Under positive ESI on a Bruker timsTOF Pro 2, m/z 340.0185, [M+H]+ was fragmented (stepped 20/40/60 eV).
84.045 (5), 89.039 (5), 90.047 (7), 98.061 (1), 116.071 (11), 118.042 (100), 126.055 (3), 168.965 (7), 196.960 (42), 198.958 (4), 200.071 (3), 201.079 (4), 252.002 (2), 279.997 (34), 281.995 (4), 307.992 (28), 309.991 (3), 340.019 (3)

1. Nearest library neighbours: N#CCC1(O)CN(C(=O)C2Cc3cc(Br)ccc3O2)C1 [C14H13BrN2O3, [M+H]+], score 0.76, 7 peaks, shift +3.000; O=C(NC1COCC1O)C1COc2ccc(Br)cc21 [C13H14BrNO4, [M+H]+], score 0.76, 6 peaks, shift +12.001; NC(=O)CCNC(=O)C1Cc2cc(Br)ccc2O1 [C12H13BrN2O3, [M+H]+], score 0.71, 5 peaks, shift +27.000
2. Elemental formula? C14H14BrNO4
3. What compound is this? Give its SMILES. C(=O)(NC1(C(=O)OC)CC1)C1COc2ccc(Br)cc21
